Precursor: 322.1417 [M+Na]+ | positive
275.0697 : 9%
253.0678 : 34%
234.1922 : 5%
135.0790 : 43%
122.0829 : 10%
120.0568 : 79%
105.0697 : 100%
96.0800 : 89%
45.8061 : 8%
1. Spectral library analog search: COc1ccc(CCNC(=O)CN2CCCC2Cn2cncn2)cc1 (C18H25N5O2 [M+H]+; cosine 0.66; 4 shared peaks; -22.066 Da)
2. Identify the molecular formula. C18H21NO3
3. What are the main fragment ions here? 120.0568 C8H8O+; 105.0697 C8H9+
4. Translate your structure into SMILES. COc1ccc(C(C)N(C)C(=O)c2occ3c2CCC3)cc1
5. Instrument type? Bruker timsTOF Pro 2
6. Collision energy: 60 eV
7. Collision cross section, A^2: 182.1
